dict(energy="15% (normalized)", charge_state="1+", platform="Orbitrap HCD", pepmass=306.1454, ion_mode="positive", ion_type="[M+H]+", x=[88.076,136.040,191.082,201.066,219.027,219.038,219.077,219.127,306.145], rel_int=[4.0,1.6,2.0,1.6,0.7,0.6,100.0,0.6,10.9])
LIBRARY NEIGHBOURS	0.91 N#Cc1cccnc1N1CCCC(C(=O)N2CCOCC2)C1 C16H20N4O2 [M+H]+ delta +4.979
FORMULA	C15H19N3O4
PRECURSOR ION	C15H20N3O4+
FRAGMENTS	219.077 C11H11N2O3+; 88.076 C4H10NO+
NEUTRAL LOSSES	C4H9NO (morpholine) to 219.077
SMILES	Cc1cc(C(=O)NCC(c2ccco2)N2CCOCC2)no1
